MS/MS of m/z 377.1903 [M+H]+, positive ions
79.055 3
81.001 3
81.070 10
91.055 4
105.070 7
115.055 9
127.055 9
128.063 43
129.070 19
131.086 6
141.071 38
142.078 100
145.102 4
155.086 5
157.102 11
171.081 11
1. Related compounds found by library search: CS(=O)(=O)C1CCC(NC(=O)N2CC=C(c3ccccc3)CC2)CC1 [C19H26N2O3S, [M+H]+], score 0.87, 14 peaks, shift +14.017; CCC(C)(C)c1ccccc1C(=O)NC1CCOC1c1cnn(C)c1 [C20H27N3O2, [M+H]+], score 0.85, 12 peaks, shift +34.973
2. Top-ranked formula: C20H28N2O3S
3. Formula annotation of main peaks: 142.078 C11H10+, 141.071 C11H9+, 128.063 C10H8+
4. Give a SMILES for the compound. Cc1cccc(C2=CCN(C(=O)NC3CCC(S(C)(=O)=O)CC3)CC2)c1
5. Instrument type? Bruker timsTOF Pro 2
6. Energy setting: 60 eV
7. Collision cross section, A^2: 200.3
